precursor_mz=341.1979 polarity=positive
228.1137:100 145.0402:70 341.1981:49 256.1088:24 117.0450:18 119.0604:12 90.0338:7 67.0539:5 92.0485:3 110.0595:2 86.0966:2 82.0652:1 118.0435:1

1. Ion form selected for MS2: [M+H]+
2. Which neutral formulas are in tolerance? C19H24N4O2 (+2.1 ppm), C18H28O6 (+6.0 ppm), C16H30F2O3S (+6.6 ppm); 39 CHNOPSFCl formulas within 10 ppm
3. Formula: C19H24N4O2
4. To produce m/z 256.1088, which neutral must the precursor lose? C5H11N
5. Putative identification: N-{1-[(1-cyclopropylethyl)carbamoyl]cyclopentyl}-1H-indazole-5-carboxamide
6. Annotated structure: c12ccc(C(=O)NC3(C(=O)NC(C)C4CC4)CCCC3)cc1cn[nH]2
7. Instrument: Bruker timsTOF Pro 2
8. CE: 20/40/60 eV combined
9. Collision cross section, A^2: 200.7
